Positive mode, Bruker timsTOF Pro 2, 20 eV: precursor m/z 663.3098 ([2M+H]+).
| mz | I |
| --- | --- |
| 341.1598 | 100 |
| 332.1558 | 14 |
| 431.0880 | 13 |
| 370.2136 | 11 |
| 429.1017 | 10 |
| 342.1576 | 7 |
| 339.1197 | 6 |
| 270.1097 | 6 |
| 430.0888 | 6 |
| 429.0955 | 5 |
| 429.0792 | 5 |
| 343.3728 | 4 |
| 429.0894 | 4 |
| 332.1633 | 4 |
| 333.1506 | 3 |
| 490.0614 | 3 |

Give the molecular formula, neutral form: C15H20F3N3O2. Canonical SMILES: O=C(C1CCc2[nH]nc(C(F)(F)F)c2C1)N1CCCC(O)CC1.
